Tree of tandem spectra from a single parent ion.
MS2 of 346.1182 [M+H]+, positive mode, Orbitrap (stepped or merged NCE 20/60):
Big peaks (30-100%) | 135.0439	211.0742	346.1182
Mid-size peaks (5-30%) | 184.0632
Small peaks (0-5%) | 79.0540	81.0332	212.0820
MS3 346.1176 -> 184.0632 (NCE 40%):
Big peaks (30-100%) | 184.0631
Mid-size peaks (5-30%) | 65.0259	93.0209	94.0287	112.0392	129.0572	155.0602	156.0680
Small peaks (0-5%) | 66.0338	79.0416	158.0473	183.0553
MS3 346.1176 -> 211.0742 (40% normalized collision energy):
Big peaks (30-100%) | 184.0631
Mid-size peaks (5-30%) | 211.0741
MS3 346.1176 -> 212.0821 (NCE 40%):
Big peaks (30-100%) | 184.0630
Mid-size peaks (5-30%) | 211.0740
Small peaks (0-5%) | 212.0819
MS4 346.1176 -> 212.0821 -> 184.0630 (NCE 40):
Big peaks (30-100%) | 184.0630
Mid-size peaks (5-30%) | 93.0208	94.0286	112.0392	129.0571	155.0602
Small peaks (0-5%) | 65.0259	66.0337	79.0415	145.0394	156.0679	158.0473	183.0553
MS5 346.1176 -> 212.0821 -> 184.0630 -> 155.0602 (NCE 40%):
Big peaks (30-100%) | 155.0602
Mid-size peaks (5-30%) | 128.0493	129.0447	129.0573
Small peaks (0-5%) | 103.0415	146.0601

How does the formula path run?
C20H16N3O3+ -(C6H5N3O)-> C14H11O2+
C20H16N3O3+ -(C8H6O2)-> C12H10N3O+ -(CH2N)-> C11H8N2O+ -(CHO)-> C10H7N2+
Based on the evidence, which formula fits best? C20H15N3O3
Propose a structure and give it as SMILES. c1cnc2nc(-c3ccc(NCc4ccc5c(c4)OCO5)cc3)oc2c1
